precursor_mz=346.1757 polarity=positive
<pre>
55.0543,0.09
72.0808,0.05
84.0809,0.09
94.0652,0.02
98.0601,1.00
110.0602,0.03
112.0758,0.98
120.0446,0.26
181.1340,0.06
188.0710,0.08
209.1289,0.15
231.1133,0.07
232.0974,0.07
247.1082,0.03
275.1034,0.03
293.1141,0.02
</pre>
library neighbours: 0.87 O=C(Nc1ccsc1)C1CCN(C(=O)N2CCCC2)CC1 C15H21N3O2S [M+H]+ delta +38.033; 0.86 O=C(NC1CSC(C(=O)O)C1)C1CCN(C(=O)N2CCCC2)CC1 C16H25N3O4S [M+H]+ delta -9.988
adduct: [M+H]+
candidate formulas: C15H27ClF3NO2 (+0.5 ppm), C16H25F2N3OS (-0.6 ppm), C18H23N3O4 (-1.3 ppm), C11H20FN9O3 (+3.2 ppm); 23 CHNOPSFCl formulas within 5 ppm
formula: C18H23N3O4
fragments: 209.1289 C11H17N2O2+; 120.0446 C7H6NO+; 112.0758 C6H10NO+; 98.0601 C5H8NO+; 55.0543 C4H7+
smiles: O=C(O)c1ccc(NC(=O)C2CCN(C(=O)N3CCCC3)CC2)cc1
instrument: Orbitrap ID-X
collision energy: NCE 30%
